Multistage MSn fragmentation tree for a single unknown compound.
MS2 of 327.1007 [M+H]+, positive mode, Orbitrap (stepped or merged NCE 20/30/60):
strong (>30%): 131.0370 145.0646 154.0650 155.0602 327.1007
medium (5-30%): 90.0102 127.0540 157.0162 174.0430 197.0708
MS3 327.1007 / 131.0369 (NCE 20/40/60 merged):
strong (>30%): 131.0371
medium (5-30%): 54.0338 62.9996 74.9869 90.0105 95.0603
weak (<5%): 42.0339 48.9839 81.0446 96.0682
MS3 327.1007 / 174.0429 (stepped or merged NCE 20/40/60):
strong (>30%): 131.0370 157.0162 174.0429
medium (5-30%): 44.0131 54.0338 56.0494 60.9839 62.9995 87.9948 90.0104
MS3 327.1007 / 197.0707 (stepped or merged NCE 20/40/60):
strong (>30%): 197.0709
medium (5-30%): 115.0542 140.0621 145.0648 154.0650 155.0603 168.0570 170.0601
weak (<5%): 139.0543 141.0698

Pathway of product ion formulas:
C17H16ClN4O+, minus C12H8N2O gives C5H8ClN2+
C17H16ClN4O+, minus C11H7N gives C6H9ClN3O+
C17H16ClN4O+, minus C5H7ClN2 gives C12H9N2O+
{"formula": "C17H15ClN4O", "smiles": "Cc1nn(C)c(C(=O)NN=Cc2cccc3ccccc23)c1Cl"}
